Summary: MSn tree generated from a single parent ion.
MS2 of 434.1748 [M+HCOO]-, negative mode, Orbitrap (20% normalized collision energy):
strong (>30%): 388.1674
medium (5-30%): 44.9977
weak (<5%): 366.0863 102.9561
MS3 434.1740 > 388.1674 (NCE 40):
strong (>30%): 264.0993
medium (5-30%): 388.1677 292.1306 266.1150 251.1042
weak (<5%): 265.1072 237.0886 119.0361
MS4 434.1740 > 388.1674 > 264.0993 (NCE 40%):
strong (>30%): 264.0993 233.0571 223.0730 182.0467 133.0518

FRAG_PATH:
C22H21FN7O2- -(CH2O2)-> C21H19FN7- -(C8H9F)-> C13H10N7-
Question: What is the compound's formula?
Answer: C21H20FN7
Question: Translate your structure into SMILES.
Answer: CC(Nc1cc(-c2cnn(C)c2)cc(Nc2cnccn2)n1)c1ccc(F)cc1
Question: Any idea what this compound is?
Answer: ilginatinib
